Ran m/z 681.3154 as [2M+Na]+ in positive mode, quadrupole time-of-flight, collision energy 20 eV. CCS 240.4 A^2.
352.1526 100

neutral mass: 329.1627
formula: C19H23NO4
